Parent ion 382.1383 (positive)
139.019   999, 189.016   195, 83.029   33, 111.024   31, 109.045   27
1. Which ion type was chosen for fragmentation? [M+H]+
2. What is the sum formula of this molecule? C18H18F3N3O3
3. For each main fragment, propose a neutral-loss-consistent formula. 189.016 C8H4F3O2+; 139.019 C7H4FO2+; 111.024 C6H4FO+; 83.029 C5H4F+
4. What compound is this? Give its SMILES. c1(CC)nnc(C23CCC2CCN3C(=O)c2ccc(OC(F)F)cc2F)o1
5. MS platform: Bruker timsTOF Pro 2
6. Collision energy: 60 eV
7. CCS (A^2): 186.8
